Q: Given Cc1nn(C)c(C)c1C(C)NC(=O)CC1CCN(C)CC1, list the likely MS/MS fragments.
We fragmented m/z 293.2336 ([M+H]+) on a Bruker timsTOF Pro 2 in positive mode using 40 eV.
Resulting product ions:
(137.1077,1000) | (140.1073,73) | (111.0917,54) | (96.0806,42)
